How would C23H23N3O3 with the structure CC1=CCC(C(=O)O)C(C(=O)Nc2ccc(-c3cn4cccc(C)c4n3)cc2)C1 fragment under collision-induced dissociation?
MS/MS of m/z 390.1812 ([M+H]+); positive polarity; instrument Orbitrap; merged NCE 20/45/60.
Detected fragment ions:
* 93.0698, int 0.080 <C7H9+>
* 95.0854, int 0.097 <C7H11+>
* 222.1025, int 0.307 <C14H12N3+>
* 223.1104, int 0.236 <C14H13N3+>
* 224.1181, int 0.845 <C14H14N3+>
* 250.0971, int 0.114 <C15H12N3O+>
* 276.1131, int 0.156 <C17H14N3O+>
* 278.1288, int 0.075 <C17H16N3O+>
* 304.1080, int 0.787 <C18H14N3O2+>
* 322.1183, int 0.222 <C18H16N3O3+>
* 372.1708, int 0.078 <C23H22N3O2+>
* 390.1812, int 1.000 <C23H24N3O3+>
